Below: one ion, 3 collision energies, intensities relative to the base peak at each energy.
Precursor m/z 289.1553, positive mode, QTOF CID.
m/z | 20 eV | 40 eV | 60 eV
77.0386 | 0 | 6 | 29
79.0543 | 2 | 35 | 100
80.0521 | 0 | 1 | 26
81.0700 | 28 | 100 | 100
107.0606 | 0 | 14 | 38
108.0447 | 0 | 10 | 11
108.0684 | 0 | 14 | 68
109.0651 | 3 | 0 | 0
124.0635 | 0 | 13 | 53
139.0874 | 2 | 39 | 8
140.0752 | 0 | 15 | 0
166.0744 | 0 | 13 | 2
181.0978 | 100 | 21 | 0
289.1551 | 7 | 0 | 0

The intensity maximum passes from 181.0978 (C9H13N2O2+) at low energy to 79.0543 (C6H7+) at high energy.
Adduct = [M+H]+
Fragments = 181.0978 C9H13N2O2+, 166.0744 C8H10N2O2+, 139.0874 C7H11N2O+, 108.0684 C6H8N2+, 108.0447 C6H6NO+, 107.0606 C6H7N2+, 81.0700 C6H9+, 79.0543 C6H7+
Formula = C16H20N2O3
Smiles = COc1ccc(NC(C)=O)cc1NC(=O)C1CC=CCC1
